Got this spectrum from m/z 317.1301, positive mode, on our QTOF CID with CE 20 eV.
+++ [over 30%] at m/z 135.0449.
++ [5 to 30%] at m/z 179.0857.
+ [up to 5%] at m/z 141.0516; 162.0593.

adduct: [M+H]+
candidate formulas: C17H17FN2O3 (+1.6 ppm), C14H21ClF4O (+3.5 ppm), C16H22ClFO3 (-4.2 ppm), C13H26Cl2O4 (+6.4 ppm), C10H20N8S2 (-7.6 ppm); 52 CHNOPSFCl formulas within 10 ppm
formula: C17H17FN2O3
fragments: 162.0593 C9H7FN2+
groups: amide, tertiary amine, benzene ring, aryl fluoride
smiles: C1Oc2ccc(CN(C)C(C(N)=O)c3ccc(F)cc3)cc2O1
